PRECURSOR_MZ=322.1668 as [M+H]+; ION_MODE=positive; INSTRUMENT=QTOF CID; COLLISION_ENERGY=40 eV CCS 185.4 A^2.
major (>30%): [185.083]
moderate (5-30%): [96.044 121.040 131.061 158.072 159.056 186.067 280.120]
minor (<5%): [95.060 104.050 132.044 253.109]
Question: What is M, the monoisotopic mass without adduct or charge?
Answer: 321.1590
Question: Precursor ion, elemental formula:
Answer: C18H20N5O+
Question: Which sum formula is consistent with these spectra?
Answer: C18H19N5O
Question: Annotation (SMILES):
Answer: Cc1cc(C(=O)N(c2cccnc2)C(C)C)ccc1-n1cncn1
